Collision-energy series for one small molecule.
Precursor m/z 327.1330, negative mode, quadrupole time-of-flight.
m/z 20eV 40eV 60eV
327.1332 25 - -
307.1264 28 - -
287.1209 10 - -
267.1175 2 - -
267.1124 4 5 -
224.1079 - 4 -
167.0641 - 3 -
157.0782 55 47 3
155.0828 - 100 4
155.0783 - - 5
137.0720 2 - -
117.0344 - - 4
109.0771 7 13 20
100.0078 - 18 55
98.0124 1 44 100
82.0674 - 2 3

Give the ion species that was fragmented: [M-H]-. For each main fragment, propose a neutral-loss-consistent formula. 307.1264 C16H17F2N2O2-; 155.0828 C7H11N2O2-; 109.0771 C6H9N2-; 98.0124 C3H2N2O2-. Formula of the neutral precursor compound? C16H19F3N2O2. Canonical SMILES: CCC(C)C1NC(=O)N(CC(c2ccccc2)C(F)(F)F)C1=O.
